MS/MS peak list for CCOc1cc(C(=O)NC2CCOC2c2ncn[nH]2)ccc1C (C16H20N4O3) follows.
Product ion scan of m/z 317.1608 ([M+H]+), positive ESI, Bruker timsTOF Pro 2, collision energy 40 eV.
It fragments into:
n,M/Z,Abund,ion
1,77.0396,36,C6H5+
2,79.0552,66,C6H7+
3,91.0553,147,C7H7+
4,105.0705,40,C8H9+
5,106.0423,27,C5H4N3+
6,107.0499,73,C7H7O+
7,107.0866,21,C8H11+
8,115.0551,28,C9H7+
9,135.0453,226,C8H7O2+
10,135.0813,208,C9H11O+
11,163.0761,999,C10H11O2+
